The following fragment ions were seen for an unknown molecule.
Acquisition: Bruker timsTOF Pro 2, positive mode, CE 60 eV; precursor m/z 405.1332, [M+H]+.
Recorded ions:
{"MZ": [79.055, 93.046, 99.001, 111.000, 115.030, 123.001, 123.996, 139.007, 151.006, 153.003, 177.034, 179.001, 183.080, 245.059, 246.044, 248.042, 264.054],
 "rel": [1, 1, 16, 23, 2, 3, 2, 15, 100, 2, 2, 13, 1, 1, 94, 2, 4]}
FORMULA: C19H21ClN4O4
SMILES: Clc1ccccc1-n1nc(C(=O)NC2(CC(=O)O)CCOCC2)nc1C1CC1
NAME: 2-{4-[1-(2-chlorophenyl)-5-cyclopropyl-1H-1,2,4-triazole-3-amido]oxan-4-yl}acetic acid
